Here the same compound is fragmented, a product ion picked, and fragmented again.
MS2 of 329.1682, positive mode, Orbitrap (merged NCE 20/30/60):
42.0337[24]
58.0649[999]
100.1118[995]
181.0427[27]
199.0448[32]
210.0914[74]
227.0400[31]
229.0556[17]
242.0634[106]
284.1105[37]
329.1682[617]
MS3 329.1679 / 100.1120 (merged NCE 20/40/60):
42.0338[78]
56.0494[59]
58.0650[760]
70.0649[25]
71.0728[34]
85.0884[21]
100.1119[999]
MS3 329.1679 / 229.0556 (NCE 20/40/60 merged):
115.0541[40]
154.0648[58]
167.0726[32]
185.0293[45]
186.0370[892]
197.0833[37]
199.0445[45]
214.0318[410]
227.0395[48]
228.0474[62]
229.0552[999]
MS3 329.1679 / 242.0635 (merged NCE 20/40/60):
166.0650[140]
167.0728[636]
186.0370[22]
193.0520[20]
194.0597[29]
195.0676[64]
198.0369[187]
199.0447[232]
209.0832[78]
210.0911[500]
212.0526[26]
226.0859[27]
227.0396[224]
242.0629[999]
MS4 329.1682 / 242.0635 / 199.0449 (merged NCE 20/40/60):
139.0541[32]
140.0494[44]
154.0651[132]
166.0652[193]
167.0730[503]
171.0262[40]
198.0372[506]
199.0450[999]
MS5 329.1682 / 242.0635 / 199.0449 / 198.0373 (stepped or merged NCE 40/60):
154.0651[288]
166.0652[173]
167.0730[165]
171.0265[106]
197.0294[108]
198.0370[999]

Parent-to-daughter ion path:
C19H25N2OS+, minus C13H11NOS gives C6H14N+
C19H25N2OS+, minus C6H14N gives C13H11NOS+
C19H25N2OS+, minus C5H13N gives C14H12NOS+, minus C2H3O gives C12H9NS+, minus H gives C12H8NS+
{"adduct": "[M+H]+", "formula": "C19H24N2OS", "name": "Levomepromazine", "smiles": "O(C)c1ccc2c(c1)N(CC(C)CN(C)C)c1ccccc1S2"}
